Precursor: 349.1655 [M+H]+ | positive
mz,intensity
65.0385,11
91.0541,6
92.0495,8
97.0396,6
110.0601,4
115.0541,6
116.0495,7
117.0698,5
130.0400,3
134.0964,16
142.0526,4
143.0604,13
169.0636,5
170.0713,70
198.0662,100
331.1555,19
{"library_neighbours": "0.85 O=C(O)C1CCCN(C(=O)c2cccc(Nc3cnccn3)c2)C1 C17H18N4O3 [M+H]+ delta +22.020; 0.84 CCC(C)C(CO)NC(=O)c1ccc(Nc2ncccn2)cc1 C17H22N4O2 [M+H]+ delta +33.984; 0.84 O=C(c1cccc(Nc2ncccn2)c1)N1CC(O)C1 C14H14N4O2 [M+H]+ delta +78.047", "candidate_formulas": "C20H28OS2 (+0.2 ppm), C20H20N4O2 (-1.2 ppm), C11H26ClFN4O5 (+1.9 ppm), C15H20F4N4O (+2.6 ppm), C13H25FN6S2 (+4.6 ppm); 31 CHNOPSFCl formulas within 5 ppm", "formula": "C20H20N4O2", "precursor_ion": "C20H21N4O2+", "fragments": "331.1555 C20H19N4O+, 198.0662 C11H8N3O+, 170.0713 C10H8N3+, 143.0604 C9H7N2+, 134.0964 C9H12N+", "neutral_losses": "H2O (water) to 331.1555", "rdbe": "13", "smiles": "N(c1ccc(C(=O)NC(C)C(O)c2ccccc2)cc1)c1ncccn1", "instrument": "Orbitrap ID-X, MSn scans merged into one pseudo-MS2", "collision_energy": "merged NCE 15/20/40/60"}
